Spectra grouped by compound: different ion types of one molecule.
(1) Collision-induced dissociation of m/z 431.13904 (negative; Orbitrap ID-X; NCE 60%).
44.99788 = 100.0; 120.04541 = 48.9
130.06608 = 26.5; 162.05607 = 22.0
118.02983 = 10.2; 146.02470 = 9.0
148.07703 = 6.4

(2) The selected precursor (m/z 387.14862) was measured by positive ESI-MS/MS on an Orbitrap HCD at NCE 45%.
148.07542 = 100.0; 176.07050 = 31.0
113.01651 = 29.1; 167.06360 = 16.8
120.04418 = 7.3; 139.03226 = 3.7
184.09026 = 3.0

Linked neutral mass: 386.1408 from 431.13904 as [M+HCOO]-, 386.1413 from 387.14862 as [M+H]+
formula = C19H22N4O3S
fragments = from the [M+H]+ precursor, 176.07050 C10H10NO2+, 167.06360 C8H11N2S+, 148.07542 C9H10NO+, 120.04418 C7H6NO+, 113.01651 C4H5N2S+
smiles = CC1Oc2ccccc2N(CC(=O)NC2CCN(c3nccs3)CC2)C1=O
